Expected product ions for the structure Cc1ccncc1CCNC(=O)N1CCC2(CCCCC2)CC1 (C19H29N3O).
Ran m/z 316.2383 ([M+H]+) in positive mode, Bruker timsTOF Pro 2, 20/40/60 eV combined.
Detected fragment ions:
106.066  2 C7H8N+ / 107.074  19 C7H9N+ / 120.081  24 C8H10N+ / 154.160  30 C10H20N+ / 163.088  45 C9H11N2O+ / 316.241  100 C19H30N3O+
